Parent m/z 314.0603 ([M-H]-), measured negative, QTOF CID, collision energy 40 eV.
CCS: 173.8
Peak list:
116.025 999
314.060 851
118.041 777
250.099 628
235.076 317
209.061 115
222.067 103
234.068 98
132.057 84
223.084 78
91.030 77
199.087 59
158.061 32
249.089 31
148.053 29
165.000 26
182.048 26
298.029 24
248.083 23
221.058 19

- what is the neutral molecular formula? C15H13N3O3S
- Any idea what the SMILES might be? CC1Cc2cc(S(=O)(=O)Nc3ccc(C#N)cn3)ccc2O1
